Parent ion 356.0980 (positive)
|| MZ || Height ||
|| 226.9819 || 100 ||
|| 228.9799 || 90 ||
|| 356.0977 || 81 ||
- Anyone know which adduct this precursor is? [M+H]+
- What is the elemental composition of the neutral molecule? C15H22BrN3O2
- Substructures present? amide; methoxy; pyridine; aryl bromide
- Candidate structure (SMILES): C1CC(OC)CCCN1C(=O)c1cc(Br)cnc1N(C)C
- Instrument: Bruker timsTOF Pro 2
- CE: 20 eV
- CCS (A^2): 172.6
